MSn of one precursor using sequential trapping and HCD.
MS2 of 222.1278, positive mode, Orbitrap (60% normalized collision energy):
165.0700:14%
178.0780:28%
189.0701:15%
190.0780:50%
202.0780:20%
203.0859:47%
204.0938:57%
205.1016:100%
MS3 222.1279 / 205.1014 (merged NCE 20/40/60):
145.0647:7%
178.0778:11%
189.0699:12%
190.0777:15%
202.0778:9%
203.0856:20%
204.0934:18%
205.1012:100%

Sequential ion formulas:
C16H16N+, minus H3N gives C16H13+
ADDUCT	[M+H]+
FORMULA	C16H15N
CLASS	Benzenoids / Dibenzocycloheptenes
SMILES	CC12NC(Cc3ccccc31)c1ccccc12
